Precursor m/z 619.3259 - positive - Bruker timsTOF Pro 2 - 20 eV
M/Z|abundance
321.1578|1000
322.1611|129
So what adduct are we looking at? [2M+Na]+
What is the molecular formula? C18H22N2O2
